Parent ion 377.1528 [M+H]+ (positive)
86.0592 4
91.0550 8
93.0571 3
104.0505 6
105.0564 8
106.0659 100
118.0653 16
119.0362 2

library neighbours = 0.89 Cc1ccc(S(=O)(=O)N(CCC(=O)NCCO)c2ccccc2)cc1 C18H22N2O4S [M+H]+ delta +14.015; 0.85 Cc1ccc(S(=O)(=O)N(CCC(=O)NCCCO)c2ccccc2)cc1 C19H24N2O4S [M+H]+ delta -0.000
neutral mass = 376.1457
formula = C19H24N2O4S
fragments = 118.0653 C8H8N+, 106.0659 C7H8N+, 104.0505 C7H6N+, 91.0550 C7H7+, 86.0592 C4H8NO+
smiles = Cc1ccc(S(=O)(=O)N(CCC(=O)NC(C)CO)c2ccccc2)cc1
name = N-(1-hydroxypropan-2-yl)-3-(N-phenyl-4-methylbenzenesulfonamido)propanamide
instrument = Bruker timsTOF Pro 2
collision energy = 60 eV
ccs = 254.8
